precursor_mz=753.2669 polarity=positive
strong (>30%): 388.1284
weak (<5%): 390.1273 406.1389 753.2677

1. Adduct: [2M+Na]+
2. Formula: C15H22F3N3O2S
3. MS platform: Bruker timsTOF Pro 2
4. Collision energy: 20 eV
5. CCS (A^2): 275.9
